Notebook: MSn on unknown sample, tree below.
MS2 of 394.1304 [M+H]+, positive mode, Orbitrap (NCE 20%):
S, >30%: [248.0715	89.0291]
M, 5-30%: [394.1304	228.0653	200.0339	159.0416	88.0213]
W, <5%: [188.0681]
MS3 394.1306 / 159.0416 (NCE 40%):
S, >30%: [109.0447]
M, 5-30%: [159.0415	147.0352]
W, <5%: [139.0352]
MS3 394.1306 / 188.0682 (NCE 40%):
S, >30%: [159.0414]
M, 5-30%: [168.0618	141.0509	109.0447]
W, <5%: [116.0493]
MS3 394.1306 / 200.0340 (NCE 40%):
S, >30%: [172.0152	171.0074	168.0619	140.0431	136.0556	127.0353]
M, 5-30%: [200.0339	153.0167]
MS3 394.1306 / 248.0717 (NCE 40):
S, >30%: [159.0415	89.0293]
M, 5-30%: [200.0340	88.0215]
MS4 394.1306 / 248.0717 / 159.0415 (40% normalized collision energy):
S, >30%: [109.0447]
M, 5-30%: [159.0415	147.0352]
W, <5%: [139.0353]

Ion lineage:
C18H19F3N5S+, minus C10H13N5S gives C8H6F3+
C18H19F3N5S+, minus C9H10N4S gives C9H9F3N+
C18H19F3N5S+, minus C7H6N4 gives C11H13F3NS+, minus C3H7NS gives C8H6F3+
FORMULA	C18H18F3N5S
SMILES	FC(F)(F)c1ccccc1CNCCCSc1nnnn1-c1ccccc1
